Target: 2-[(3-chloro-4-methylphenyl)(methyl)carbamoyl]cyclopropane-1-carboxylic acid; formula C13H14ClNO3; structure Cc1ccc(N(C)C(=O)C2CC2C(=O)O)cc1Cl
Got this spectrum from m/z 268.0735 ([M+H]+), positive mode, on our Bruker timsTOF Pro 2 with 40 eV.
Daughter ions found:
Product m/z & RelativeIntensity % & annotation \\
131.075 & 39 & C9H9N+ \\
144.081 & 57 & C10H10N+ \\
145.089 & 60 & C10H11N+ \\
154.042 & 64 & C8H9ClN+ \\
158.097 & 77 & C11H12N+ \\
159.105 & 100 & C11H13N+ \\
160.076 & 28 & C10H10NO+ \\
161.084 & 50 & C10H11NO+ \\
172.076 & 56 & C11H10NO+ \\
178.042 & 21 & C10H9ClN+ \\
187.099 & 54 & C12H13NO+ \\
194.037 & 72 & C10H9ClNO+ \\
